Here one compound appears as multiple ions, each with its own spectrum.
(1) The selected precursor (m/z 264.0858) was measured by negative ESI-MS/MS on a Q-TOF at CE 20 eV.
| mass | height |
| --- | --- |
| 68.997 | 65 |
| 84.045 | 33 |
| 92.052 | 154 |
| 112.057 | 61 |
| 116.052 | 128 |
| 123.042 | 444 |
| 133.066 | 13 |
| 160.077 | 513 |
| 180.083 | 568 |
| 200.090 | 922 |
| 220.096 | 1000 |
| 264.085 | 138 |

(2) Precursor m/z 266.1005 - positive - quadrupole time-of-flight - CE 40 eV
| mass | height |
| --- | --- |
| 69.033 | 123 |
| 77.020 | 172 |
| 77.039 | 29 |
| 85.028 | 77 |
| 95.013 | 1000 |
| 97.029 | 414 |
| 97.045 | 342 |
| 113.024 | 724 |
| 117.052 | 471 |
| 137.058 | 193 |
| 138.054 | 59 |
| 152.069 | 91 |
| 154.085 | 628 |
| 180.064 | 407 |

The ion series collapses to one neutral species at 265.0931 from 264.0858 as [M-H]-, 265.0932 from 266.1005 as [M+H]+.
Q: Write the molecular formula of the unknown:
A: C11H14F3NO3
Q: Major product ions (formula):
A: from the [M+H]+ precursor, 180.064 C7H9F3NO+; 154.085 C6H11F3N+; 117.052 C6H7F2+; 113.024 C5H5O3+; 95.013 C5H3O2+
Q: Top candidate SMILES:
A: O=C(O)C1(C(=O)N2CCCC(C(F)(F)F)C2)CC1
